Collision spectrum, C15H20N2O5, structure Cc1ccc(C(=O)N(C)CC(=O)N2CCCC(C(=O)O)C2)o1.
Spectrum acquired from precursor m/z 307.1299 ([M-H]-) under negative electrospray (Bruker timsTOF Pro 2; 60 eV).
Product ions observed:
+++ over 30%: 80.027 97.004 128.071 166.075. ++ 5 to 30%: 81.035 83.050 94.031 95.038 98.012 108.045 109.029 110.061 111.020 112.041. + up to 5%: 108.021 137.049.
Ion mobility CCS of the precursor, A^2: 171.2
